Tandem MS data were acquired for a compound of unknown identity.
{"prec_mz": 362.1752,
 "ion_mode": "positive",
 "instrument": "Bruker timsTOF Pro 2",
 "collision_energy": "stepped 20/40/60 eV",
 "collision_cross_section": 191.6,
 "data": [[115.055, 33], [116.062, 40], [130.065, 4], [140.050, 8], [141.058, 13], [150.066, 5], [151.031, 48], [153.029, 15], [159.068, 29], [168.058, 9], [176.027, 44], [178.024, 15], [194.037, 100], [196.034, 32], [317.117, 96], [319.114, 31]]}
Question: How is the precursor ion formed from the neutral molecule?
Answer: [M+H]+
Question: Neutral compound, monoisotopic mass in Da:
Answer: 361.1669
Question: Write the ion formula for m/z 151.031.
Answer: C9H8Cl+
Question: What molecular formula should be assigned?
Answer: C18H24ClN5O
Question: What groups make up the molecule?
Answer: tertiary amine, urea, benzene ring, pyrazole, aryl chloride
Question: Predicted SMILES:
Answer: CN(C)C(CNC(=O)N1CCc2c(Cl)cccc2C1)c1cnn(C)c1
Question: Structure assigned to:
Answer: 5-chloro-N-[2-(dimethylamino)-2-(1-methyl-1H-pyrazol-4-yl)ethyl]-1,2,3,4-tetrahydroisoquinoline-2-carboxamide
